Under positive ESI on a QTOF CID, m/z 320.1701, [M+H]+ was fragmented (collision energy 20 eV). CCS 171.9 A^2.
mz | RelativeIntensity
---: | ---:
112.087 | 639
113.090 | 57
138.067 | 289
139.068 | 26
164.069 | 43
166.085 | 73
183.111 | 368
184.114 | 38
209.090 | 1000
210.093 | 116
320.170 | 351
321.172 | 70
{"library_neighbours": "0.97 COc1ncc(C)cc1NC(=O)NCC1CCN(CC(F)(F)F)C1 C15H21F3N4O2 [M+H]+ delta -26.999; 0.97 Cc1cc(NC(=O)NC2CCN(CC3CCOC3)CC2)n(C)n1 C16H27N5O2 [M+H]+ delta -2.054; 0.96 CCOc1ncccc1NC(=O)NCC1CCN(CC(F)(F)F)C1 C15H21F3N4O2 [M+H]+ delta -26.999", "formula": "C13H20F3N5O", "smiles": "CCn1cc(NC(=O)NCC2CCN(CC(F)(F)F)C2)cn1"}
